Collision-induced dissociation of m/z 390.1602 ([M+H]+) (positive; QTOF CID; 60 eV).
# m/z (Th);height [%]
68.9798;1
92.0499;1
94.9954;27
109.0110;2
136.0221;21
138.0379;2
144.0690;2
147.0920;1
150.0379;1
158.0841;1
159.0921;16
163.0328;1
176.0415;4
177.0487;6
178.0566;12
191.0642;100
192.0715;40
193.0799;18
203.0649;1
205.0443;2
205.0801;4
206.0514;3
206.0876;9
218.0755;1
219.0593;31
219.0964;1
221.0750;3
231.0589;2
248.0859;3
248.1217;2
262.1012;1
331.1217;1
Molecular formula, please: C18H23N5O3S. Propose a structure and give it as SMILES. CCc1nc(C)c2c(C)c(C(=O)N3CCN(CC(=O)NC)C(=O)C3)sc2n1. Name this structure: 2-(4-{2-ethyl-4,5-dimethylthieno[2,3-d]pyrimidine-6-carbonyl}-2-oxopiperazin-1-yl)-N-methylacetamide.
